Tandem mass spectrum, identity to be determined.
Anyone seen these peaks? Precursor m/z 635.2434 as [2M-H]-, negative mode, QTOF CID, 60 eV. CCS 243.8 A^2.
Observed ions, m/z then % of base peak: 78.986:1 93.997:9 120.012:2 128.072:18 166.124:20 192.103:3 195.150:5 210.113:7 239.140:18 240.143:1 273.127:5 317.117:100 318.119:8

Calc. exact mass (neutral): 318.1249. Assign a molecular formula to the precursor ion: C26H43N4O10S2-. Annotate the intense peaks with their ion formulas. 317.117 C13H21N2O5S-; 273.127 C12H21N2O3S-; 239.140 C12H19N2O3-; 210.113 C11H16NO3-; 195.150 C11H19N2O-; 166.124 C10H16NO-; 128.072 C6H10NO2-; 93.997 CH4NO2S-. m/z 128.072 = C6H10NO2-. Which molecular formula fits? C13H22N2O5S. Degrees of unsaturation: 4. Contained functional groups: carboxylic acid, amide, sulfonamide, piperidine. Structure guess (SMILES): CS(=O)(=O)N1CCCC(C(=O)NC2(C(=O)O)CCCC2)C1. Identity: 1-(1-methanesulfonylpiperidine-3-amido)cyclopentane-1-carboxylic acid.
